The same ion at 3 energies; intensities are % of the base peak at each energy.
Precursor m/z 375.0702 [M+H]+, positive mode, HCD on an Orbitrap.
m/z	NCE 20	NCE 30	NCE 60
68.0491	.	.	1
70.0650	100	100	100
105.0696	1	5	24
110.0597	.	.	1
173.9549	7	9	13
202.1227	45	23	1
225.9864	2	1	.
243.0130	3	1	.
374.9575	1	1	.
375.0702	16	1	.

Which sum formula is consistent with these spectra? C18H19BrN2O2. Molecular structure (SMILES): c1cnc(OC2CCN(C(=O)Cc3cccc(C)c3)C2)c(Br)c1.
